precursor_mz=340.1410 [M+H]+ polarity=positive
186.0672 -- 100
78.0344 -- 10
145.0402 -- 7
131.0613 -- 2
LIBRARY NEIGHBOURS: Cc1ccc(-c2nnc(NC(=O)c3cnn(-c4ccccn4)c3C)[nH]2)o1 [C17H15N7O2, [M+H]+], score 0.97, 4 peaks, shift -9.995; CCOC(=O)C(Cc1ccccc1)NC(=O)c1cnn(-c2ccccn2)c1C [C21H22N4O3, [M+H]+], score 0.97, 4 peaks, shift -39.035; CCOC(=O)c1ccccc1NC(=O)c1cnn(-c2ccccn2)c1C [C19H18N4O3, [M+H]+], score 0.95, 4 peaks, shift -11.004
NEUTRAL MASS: 339.1331
CANDIDATE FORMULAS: C10H23ClN7O2P (-0.6 ppm), C17H17N5O3 (+1.7 ppm), C14H23F2NO4S (+6.3 ppm), C10H22N5O6P (+8.7 ppm); 48 CHNOPSFCl formulas within 10 ppm
FORMULA: C17H17N5O3
PRECURSOR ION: C17H18N5O3+
GROUPS: ester; amide; methoxy; pyridine; pyrazole
NAME: methyl 5-methyl-3-[5-methyl-1-(pyridin-2-yl)-1H-pyrazole-4-amido]-1H-pyrrole-2-carboxylate
SMILES: C(=O)(OC)c1[nH]c(C)cc1NC(=O)c1cnn(-c2ccccn2)c1C
INSTRUMENT: Bruker timsTOF Pro 2
COLLISION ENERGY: stepped 20/40/60 eV
CCS: 181.2
